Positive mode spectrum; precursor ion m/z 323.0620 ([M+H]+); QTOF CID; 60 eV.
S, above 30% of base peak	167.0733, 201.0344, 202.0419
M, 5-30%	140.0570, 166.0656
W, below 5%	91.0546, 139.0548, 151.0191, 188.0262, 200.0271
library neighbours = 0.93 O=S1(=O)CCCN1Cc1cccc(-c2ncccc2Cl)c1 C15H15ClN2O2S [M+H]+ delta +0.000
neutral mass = 322.0543
formula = C15H15ClN2O2S
groups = sulfonamide; benzene ring; pyridine; aryl chloride
smiles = S1(=O)(=O)CCCN1Cc1cccc(-c2cc(Cl)ccn2)c1
